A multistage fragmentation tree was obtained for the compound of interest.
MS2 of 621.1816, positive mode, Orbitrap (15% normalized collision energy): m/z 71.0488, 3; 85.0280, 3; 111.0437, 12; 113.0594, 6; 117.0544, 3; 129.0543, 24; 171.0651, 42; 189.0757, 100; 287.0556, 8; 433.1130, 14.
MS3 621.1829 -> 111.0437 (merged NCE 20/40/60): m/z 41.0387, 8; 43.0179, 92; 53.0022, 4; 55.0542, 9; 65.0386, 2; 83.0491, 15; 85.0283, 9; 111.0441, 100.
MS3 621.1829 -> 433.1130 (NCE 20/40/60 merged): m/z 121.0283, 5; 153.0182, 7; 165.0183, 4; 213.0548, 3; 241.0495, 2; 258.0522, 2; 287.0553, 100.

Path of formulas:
C29H33O15+ -(C23H26O13)-> C6H7O2+
C29H33O15+ -(C8H12O5)-> C21H21O10+
What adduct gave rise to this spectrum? [M+H]+. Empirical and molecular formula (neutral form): C29H32O15. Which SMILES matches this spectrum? CC(=O)OC1C(O)C(C)OC(Oc2c(-c3ccc(O)cc3)oc3cc(OC4OC(C)C(O)C(O)C4O)cc(O)c3c2=O)C1O. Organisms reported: Psacalium megaphyllum.
